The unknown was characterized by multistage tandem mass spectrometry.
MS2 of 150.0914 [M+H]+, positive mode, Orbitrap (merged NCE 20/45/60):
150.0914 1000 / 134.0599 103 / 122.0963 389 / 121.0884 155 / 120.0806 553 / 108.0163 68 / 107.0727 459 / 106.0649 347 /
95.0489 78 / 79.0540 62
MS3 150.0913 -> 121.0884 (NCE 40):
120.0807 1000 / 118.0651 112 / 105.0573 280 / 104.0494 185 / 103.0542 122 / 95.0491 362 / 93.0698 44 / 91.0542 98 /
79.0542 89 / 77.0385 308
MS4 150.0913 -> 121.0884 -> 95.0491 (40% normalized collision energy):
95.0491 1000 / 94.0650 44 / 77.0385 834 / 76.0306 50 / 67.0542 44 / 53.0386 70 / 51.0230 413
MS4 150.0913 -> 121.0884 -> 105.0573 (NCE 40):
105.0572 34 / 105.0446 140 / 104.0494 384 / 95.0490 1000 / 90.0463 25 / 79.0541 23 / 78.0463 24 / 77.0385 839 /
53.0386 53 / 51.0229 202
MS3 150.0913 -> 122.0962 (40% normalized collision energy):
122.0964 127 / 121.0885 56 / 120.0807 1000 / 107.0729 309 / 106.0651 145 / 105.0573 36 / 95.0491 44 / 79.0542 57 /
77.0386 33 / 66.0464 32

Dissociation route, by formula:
C9H12NO+ -(CHO)-> C8H11N+ -(CH4)-> C7H7N+
C9H12NO+ -(CO)-> C8H12N+
Formula: C9H11NO
Smiles: CN(C)c1ccc(C=O)cc1
Name: 4-(DIMETHYLAMINO)BENZALDEHYDE
